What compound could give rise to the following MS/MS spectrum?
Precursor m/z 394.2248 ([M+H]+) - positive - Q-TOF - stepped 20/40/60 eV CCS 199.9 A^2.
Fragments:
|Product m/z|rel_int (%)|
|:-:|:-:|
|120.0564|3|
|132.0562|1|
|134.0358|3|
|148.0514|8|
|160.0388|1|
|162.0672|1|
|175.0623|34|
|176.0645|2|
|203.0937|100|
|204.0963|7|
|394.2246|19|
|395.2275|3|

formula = C22H27N5O2
groups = amide, alcohol, benzene ring, piperidine, pyrazole
smiles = CCn1cc(C(=O)N2CCC(c3ccccc3)C(CO)C2)c(-c2cnn(C)c2)n1
